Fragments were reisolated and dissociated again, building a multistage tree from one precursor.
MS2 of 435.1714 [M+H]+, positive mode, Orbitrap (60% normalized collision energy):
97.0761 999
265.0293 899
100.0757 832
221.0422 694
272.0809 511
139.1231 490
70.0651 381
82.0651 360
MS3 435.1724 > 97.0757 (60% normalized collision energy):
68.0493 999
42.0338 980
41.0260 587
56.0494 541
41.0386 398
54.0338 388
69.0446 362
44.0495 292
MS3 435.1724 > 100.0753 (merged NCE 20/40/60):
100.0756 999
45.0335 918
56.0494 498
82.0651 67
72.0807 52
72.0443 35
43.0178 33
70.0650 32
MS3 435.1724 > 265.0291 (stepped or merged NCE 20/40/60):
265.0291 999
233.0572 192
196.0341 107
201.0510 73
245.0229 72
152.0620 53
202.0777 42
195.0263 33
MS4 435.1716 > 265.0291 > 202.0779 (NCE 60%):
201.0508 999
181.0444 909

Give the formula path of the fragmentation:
C23H26F3N2OS+ -(C18H17F3OS)-> C5H9N2+
C23H26F3N2OS+ -(C18H16F3NS)-> C5H10NO+
C23H26F3N2OS+ -(C9H18N2O)-> C14H8F3S+
FORMULA	C23H25F3N2OS
SMILES	OCCN1CCN(CCC=C2c3ccccc3Sc3ccc(C(F)(F)F)cc32)CC1
NAME	Flupenthixol
